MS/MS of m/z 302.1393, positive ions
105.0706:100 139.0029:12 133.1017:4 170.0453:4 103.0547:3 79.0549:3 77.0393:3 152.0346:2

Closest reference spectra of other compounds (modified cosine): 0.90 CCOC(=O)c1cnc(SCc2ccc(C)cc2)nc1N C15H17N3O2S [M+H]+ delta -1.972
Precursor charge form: [M+H]+
What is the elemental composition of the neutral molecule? C17H19NO4
Give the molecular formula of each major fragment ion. 170.0453 C7H8NO4+; 139.0029 C6H3O4+; 133.1017 C10H13+; 105.0706 C8H9+; 103.0547 C8H7+
Connectivity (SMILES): Cc1ccc(CC(C)N(C)C(=O)c2ccc(C(=O)O)o2)cc1
Which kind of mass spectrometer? Bruker timsTOF Pro 2
Collision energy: 40 eV
CCS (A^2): 167.5
